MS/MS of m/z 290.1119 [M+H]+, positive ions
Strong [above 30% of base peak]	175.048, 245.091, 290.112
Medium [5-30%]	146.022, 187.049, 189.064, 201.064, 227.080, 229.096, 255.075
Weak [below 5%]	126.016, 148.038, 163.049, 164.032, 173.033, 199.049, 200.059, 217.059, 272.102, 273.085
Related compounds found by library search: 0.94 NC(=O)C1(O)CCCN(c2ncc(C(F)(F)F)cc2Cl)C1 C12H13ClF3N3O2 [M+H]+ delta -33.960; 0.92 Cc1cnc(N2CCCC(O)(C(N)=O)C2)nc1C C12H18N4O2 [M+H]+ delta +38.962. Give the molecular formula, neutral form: C12H14F3N3O2. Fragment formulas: 245.091 C11H12F3N2O+; 229.096 C11H12F3N2+; 227.080 C11H10F3N2+; 201.064 C9H8F3N2+; 189.064 C8H8F3N2+; 187.049 C8H6F3N2+; 175.048 C7H6F3N2+; 146.022 C6H3F3N+. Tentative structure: NC(=O)C1(O)CCCN(c2cc(C(F)(F)F)ccn2)C1. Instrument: Bruker timsTOF Pro 2. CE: stepped 20/40/60 eV. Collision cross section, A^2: 157.5.
